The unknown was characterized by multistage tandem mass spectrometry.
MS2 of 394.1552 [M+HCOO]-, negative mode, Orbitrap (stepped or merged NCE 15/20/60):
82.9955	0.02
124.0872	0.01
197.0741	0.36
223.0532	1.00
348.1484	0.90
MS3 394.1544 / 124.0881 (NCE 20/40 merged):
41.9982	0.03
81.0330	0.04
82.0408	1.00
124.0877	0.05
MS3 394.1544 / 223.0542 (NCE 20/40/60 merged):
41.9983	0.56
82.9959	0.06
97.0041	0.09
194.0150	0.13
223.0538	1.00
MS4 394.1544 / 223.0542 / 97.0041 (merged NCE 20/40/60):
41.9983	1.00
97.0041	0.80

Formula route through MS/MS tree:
C17H24N5O4S-, minus C11H14N2O4S gives C6H10N3-
C17H24N5O4S-, minus C7H13N3O2 gives C10H11N2O2S-
MolecularFormula: C16H23N5O2S
Molecular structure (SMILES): CCCn1nccc1NC(=O)NC(CC)C(=O)NCc1cccs1
